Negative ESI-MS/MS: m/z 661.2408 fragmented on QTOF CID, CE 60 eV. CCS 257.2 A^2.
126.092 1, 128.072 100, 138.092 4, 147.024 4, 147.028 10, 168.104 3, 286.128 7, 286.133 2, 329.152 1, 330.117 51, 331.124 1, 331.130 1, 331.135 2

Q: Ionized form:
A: [2M-H]-
Q: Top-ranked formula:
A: C18H21NO3S
Q: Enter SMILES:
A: O=C(O)C1CCN(C(=O)CCCc2csc3ccccc23)CC1
